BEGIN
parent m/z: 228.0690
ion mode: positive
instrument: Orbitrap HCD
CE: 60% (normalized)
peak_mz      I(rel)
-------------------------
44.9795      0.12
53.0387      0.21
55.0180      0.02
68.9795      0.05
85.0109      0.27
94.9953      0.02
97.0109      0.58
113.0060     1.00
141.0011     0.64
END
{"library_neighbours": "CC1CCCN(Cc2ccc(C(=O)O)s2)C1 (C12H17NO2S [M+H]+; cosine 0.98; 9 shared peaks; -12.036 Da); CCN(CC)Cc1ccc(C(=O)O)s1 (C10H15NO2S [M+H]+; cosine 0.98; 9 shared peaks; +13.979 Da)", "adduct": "[M+H]+", "formula": "C10H13NO3S", "fragments": "141.0011 C6H5O2S+; 113.0060 C5H5OS+; 97.0109 C5H5S+; 85.0109 C4H5S+; 53.0387 C4H5+", "smiles": "O=C(O)c1ccc(CN2CCOCC2)s1"}
